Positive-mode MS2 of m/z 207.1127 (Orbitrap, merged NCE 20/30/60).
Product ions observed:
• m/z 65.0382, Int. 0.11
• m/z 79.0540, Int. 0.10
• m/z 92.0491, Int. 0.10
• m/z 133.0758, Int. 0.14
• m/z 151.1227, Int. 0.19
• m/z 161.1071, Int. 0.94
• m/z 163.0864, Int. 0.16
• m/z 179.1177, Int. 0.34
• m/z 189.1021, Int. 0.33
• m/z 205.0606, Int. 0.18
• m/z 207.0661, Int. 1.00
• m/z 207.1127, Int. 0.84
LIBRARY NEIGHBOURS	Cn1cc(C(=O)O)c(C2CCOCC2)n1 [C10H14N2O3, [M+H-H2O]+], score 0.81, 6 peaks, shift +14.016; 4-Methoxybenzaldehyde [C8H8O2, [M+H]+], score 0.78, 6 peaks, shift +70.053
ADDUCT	[M+H-H2O]+
FORMULA	C11H16N2O3
SMILES	CCn1cc(C(=O)O)c(C2CCOCC2)n1
